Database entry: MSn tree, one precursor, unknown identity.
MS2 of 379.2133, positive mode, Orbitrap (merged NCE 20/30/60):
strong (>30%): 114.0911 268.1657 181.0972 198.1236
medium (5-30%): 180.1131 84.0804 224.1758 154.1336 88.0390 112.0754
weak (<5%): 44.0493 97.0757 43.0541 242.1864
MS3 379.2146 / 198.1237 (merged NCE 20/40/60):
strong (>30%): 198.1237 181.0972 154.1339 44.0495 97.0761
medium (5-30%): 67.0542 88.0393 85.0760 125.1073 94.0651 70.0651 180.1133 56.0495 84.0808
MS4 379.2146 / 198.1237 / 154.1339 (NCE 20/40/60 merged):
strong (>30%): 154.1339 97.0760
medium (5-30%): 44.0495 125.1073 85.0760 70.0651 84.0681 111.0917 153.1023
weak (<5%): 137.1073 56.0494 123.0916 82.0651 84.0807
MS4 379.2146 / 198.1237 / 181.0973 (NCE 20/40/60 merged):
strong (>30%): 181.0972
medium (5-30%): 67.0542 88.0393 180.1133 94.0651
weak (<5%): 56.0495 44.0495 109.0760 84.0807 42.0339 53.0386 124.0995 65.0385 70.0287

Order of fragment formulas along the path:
C19H28FN4O3+, minus C10H12FNO gives C9H16N3O2+, minus CO2 gives C8H16N3+
C19H28FN4O3+, minus C10H12FNO gives C9H16N3O2+, minus H3N gives C9H13N2O2+
Q: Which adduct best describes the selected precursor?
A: [M+H]+
Q: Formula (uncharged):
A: C19H27FN4O3
Q: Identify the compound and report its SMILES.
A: c1cccc(F)c1NC(=O)N1CCCC(C(=O)NCCNC(=O)C(C)C)C1
